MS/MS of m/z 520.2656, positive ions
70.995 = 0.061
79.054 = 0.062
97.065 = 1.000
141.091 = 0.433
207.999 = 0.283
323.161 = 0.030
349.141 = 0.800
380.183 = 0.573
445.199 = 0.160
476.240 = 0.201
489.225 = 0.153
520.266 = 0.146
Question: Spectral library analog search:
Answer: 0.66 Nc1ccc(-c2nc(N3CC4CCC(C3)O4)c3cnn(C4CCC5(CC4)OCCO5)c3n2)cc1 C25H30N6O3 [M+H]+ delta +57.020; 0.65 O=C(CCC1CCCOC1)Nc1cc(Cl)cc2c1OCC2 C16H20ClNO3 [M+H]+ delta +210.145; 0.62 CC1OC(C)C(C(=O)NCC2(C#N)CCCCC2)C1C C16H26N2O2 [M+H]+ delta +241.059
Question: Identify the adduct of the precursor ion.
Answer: [M+H]+
Question: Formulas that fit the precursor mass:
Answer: C27H33N7O4 (-2.1 ppm), C20H38N7O7P (+2.5 ppm), C21H38ClF4N5O3 (-3.1 ppm), C24H39F6NO2S (-4.3 ppm); 108 CHNOPSFCl formulas within 5 ppm
Question: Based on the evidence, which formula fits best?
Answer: C27H33N7O4
Question: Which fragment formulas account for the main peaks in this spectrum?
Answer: 489.225 C26H29N6O4+, 476.240 C25H30N7O3+, 445.199 C24H25N6O3+, 380.183 C19H22N7O2+, 349.141 C18H17N6O2+, 141.091 C8H13O2+, 97.065 C6H9O+, 79.054 C6H7+
Question: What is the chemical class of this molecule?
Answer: N-phenylureas
Question: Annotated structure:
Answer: CNC(=O)Nc1ccc(-c2nc(N3CC4CCC(C3)O4)c3cnn(C4CCC5(CC4)OCCO5)c3n2)cc1
Question: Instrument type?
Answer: Orbitrap ID-X
Question: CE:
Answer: NCE 45%
